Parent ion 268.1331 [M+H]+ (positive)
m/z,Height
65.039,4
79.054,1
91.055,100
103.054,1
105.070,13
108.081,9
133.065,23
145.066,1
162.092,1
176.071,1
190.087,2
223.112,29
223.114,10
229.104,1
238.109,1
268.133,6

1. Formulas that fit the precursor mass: C17H17NO2 (-0.4 ppm), C8H19FN5O2P (-0.8 ppm), C9H21N3O4S (+2.0 ppm), C12H18ClN5 (+2.8 ppm), C11H23Cl2N3 (-4.0 ppm); 11 CHNOPSFCl formulas within 5 ppm
2. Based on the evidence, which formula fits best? C17H17NO2
3. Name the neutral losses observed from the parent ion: CH3NO (formamide (or NH3 + CO)) to 223.112
4. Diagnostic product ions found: 91.055 = benzyl/tropylium
5. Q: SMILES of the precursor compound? C(NC(=O)C1CCOc2ccccc21)c1ccccc1
6. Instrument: Orbitrap ID-X
7. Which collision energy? merged NCE 20/30/60
